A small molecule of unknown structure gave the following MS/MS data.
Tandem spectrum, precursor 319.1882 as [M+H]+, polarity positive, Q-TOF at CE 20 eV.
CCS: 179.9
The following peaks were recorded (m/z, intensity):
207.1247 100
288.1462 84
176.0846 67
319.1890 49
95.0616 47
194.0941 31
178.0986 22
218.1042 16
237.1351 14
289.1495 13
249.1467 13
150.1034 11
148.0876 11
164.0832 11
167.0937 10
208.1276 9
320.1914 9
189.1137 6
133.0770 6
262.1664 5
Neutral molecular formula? C15H22N6O2. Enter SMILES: CCCc1nc(CNC2CC(=O)N(C)C2c2ccnn2C)no1. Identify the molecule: (4R,5R)-1-methyl-5-(1-methyl-1H-pyrazol-5-yl)-4-{[(5-propyl-1,2,4-oxadiazol-3-yl)methyl]amino}pyrrolidin-2-one.
